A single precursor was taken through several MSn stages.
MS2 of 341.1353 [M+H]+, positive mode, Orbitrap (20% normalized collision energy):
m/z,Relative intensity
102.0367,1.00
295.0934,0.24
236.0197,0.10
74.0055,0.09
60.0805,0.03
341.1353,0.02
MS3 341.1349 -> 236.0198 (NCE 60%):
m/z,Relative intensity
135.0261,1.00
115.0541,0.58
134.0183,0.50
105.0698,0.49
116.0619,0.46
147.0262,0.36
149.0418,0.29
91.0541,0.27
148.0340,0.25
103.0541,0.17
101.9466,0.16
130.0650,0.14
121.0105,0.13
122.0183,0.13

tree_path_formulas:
C16H25N2O2S2+ -(C5H15NO)-> C11H10NOS2+
FORMULA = C16H24N2O2S2
SMILES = c12c(sc(NC(=S)N(C)CC)c1C(=O)OCC)CCCC2C
NAME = ethyl 2-({[ethyl(methyl)amino]carbothioyl}amino)-4-methyl-4,5,6,7-tetrahydro-1-benzothiophene-3-carboxylate
